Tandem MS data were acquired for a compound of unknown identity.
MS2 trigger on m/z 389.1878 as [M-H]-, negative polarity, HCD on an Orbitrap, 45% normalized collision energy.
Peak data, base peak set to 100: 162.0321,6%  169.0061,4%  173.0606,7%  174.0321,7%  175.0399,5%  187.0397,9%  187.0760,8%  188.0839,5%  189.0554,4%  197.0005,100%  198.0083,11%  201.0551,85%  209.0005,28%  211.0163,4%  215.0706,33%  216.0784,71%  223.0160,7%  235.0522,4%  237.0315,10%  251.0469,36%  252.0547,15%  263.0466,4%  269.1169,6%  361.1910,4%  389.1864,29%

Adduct [M-H]- -> M = 389.1878 + 1.0073 = 390.1951 Da
Formula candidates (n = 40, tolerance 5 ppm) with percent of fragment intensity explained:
C21H27FN2O4 -1.0 ppm, 99%
C22H31O4P -2.4 ppm, 100%
C23H31ClO3 -2.8 ppm, 99%
The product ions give C23H31ClO3 and C22H31O4P the same support; formula: C23H31ClO3 (-2.8 ppm, RDBE 8).
Interpreting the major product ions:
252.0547 C13H13ClO3-, loss of C10H17
251.0469 C13H12ClO3-, loss of C10H18
216.0784 C13H12O3-, loss of C10H18Cl
215.0706 C13H11O3-, loss of C10H19Cl
201.0551 C12H9O3-, loss of C11H21Cl
198.0083 C9H7ClO3-, loss of C14H23
197.0005 C9H6ClO3-, loss of C14H24
Fragment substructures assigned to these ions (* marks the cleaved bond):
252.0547 *CC(C)=CCc1c(O)c(Cl)c(C)c(C=O)c1O
251.0469 *CC(C)=CCc1c(O)c(Cl)c(C)c(C=O)c1O
216.0784 *CC(C)=CCc1c(O)c(*)c(C)c(C=O)c1O
215.0706 *CC(C)=CCc1c(O)c(*)c(C)c(C=O)c1O
Verdict: Ilicicolin A, formula C23H31ClO3, SMILES c1(C=O)c(C)c(Cl)c(O)c(CC=C(C)CCC=C(C)CCC=C(C)C)c1O.
